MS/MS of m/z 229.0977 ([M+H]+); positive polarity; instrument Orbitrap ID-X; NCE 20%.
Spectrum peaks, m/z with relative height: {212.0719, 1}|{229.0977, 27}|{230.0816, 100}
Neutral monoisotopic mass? 228.0899. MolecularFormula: C13H12N2O2. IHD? 9. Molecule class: Pyridines and derivatives / Pyridinecarboxylic acids and derivatives. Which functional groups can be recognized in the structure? amide, benzene ring, pyridine. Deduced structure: NC(=O)c1c[nH]c(Cc2ccccc2)cc1=O. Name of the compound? Aspernigrin A. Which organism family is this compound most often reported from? Trichocomaceae.
